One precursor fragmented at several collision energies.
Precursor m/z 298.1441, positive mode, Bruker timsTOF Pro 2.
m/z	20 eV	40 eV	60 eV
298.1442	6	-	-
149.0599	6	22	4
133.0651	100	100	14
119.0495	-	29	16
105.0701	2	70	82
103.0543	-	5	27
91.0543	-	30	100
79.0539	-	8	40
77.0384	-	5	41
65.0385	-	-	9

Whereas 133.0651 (C9H9O+) is the most intense fragment under gentle conditions, 91.0543 (C7H7+) prevails under harsh ones.
ADDUCT: [M+H]+
FRAGMENTS: 149.0599 C9H9O2+; 133.0651 C9H9O+; 119.0495 C8H7O+; 105.0701 C8H9+; 103.0543 C8H7+; 91.0543 C7H7+; 79.0539 C6H7+; 77.0384 C6H5+
FORMULA: C18H19NO3
NAME: N-[2-(1,3-dioxaindan-5-yl)ethyl]-3,4-dimethylbenzamide
SMILES: Cc1ccc(C(=O)NCCc2ccc3c(c2)OCO3)cc1C
